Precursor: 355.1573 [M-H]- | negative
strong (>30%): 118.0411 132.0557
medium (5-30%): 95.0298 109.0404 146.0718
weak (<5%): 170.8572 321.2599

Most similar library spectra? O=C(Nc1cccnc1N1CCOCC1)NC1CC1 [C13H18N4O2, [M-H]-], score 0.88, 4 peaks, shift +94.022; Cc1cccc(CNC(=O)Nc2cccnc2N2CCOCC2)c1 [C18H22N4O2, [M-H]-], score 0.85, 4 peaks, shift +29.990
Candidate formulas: C9H19F3N10O2 (+0.3 ppm), C19H21FN4O2 (-0.8 ppm), C21H24O5 (+6.2 ppm); 58 CHNOPSFCl formulas within 10 ppm
What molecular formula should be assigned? C19H21FN4O2
To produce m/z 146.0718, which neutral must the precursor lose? C11H12FNO2
Canonical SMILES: O=C(Nc1cccnc1N1CCOCC1)NC1CC1c1cccc(F)c1
Which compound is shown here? 3-[(1R,2S)-2-(3-fluorophenyl)cyclopropyl]-1-[2-(morpholin-4-yl)pyridin-3-yl]urea
Instrument: Bruker timsTOF Pro 2
Collision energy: 60 eV
Collision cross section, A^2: 200.6
